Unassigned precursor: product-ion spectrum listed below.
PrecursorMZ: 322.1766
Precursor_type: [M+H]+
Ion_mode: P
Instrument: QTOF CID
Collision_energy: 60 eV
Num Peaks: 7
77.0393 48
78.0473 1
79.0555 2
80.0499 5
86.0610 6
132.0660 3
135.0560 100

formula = C16H23N3O4
smiles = CC(C)(C)n1nc(C(=O)N2CCOC(C(=O)O)C2)cc1C1CC1
